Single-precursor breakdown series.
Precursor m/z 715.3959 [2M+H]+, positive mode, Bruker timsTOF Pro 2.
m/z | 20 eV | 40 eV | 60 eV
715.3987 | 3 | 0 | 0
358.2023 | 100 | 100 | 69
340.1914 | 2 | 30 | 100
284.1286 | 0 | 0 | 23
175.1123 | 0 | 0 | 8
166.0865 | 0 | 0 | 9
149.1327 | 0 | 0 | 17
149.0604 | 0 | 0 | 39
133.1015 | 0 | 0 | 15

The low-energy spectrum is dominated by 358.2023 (C21H28NO4+), the high-energy spectrum by 340.1914 (C21H26NO3+).
{"formula": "C21H27NO4", "smiles": "COC(=O)c1ccc(CNC(=O)CC23CC4CC(CC(O)(C4)C2)C3)cc1", "name": "methyl 4-{[2-(3-hydroxyadamantan-1-yl)acetamido]methyl}benzoate"}
